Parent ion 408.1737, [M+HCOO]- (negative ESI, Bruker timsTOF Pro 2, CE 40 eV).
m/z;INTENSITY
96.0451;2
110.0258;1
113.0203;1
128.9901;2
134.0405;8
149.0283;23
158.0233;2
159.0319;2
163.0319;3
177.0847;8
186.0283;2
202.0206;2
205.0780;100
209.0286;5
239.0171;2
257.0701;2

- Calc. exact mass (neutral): 363.1758
- Give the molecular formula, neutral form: C19H23F2N3O2
- Which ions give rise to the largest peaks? 205.0780 C11H10FN2O-; 149.0283 C8H4FNO-; 134.0405 C8H5FN-
- Inferred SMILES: CCc1noc(CC)c1CNC(=O)N(Cc1ccc(F)cc1F)C1CC1
